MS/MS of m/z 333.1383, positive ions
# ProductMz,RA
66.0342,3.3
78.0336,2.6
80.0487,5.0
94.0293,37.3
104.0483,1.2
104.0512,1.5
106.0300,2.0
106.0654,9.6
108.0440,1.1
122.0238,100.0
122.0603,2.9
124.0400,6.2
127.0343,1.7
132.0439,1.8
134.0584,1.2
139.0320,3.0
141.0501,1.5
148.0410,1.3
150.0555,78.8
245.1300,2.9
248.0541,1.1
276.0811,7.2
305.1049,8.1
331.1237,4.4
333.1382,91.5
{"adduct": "[M+H]+", "formula": "C16H20N4O2S", "fragments": "305.1049 C14H17N4O2S+, 276.0811 C13H14N3O2S+, 150.0555 C8H8NO2+, 124.0400 C6H6NO2+, 122.0238 C6H4NO2+, 106.0654 C7H8N+, 94.0293 C5H4NO+, 80.0487 C5H6N+", "smiles": "CCOc1ncccc1C(=O)Nc1nc2c(s1)CN(CC)CC2", "instrument": "Bruker timsTOF Pro 2", "collision_energy": "20/40/60 eV combined", "ccs": "178.4"}
